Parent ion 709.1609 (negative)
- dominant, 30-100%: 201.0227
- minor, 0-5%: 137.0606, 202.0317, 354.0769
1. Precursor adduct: [2M-H]-
2. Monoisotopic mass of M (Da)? 355.0838
3. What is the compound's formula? C14H17N3O6S
4. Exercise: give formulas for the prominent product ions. 201.0227 C8H9O4S-
5. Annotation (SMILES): COc1cc(OC)cc(S(=O)(=O)NC(C(=O)O)c2ccnn2C)c1
6. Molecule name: 2-(3,5-dimethoxybenzenesulfonamido)-2-(1-methyl-1H-pyrazol-5-yl)acetic acid
7. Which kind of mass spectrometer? Bruker timsTOF Pro 2
8. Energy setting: 40 eV
9. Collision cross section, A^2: 243.1
